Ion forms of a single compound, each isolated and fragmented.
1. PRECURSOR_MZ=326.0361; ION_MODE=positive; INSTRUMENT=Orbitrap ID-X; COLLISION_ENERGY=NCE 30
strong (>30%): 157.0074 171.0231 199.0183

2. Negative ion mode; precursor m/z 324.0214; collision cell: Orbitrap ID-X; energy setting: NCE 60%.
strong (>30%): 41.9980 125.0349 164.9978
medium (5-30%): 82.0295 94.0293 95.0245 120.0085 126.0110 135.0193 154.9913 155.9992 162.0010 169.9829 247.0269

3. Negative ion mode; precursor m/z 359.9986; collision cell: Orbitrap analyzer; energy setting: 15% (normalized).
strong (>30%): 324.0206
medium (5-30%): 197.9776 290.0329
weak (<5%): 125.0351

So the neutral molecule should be 325.0288 from 326.0361 as [M+H]+, 325.0287 from 324.0214 as [M-H]-, 325.0292 from 359.9986 as [M+Cl]-.
{"formula": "C13H12ClN3O3S", "fragments": "from the [M+H]+ precursor, 171.0231 C6H7N2O2S+, 157.0074 C5H5N2O2S+", "smiles": "O=C(CSCc1cc(=O)[nH]c(=O)[nH]1)Nc1ccc(Cl)cc1", "name": "N-(4-chlorophenyl)-2-{[(2,6-dioxo-1,2,3,6-tetrahydro-4-pyrimidinyl)methyl]sulfanyl}acetamide"}
